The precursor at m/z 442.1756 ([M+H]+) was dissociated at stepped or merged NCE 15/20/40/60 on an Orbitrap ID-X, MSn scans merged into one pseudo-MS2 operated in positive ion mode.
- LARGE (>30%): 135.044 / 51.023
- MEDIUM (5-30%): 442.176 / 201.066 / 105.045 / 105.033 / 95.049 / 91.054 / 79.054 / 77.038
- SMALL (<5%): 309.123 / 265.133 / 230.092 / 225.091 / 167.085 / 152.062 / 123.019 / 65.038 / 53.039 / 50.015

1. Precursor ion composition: C26H24N3O4+
2. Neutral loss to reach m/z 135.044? C18H17N3O2
3. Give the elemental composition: C26H23N3O4
4. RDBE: 17
5. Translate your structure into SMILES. O=C(NCc1ccc2c(c1)OCO2)c1cn(Cc2ccccc2)nc1OCc1ccccc1
